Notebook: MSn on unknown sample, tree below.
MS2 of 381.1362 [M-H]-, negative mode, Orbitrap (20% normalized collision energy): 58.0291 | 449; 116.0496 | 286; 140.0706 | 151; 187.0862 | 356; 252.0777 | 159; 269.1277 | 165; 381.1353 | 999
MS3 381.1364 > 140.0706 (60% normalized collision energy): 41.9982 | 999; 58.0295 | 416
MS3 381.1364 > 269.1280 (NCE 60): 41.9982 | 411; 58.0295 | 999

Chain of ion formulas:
C22H22ClN2O2- -(C15H12ClN)-> C7H10NO2-
C22H22ClN2O2- -(C6H5Cl)-> C16H17N2O2-
{"formula": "C22H23ClN2O2", "smiles": "O=C(CCc1c[nH]c2ccccc12)N1CCC(O)(c2ccc(Cl)cc2)CC1"}
